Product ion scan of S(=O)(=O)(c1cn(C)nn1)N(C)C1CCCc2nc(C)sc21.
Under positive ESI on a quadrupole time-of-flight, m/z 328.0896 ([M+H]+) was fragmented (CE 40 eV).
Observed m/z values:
183.095 = 100, 154.069 = 3, 152.053 = 25, 126.037 = 25, 114.038 = 4, 111.027 = 2, 85.011 = 4, 70.066 = 6
